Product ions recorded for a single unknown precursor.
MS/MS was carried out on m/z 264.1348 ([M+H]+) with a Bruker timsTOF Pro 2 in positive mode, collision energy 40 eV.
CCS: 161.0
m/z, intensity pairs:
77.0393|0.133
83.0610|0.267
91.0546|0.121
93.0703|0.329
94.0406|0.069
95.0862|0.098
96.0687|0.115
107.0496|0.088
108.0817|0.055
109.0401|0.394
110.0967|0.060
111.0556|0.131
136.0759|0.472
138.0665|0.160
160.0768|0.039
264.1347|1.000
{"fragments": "138.0665 C6H8N3O+, 136.0759 C8H10NO+, 109.0401 C5H5N2O+, 93.0703 C7H9+, 83.0610 C4H7N2+", "formula": "C13H17N3O3", "smiles": "Cn1cncc1C(=O)N1CCC2(C(=O)O)CCCC12"}
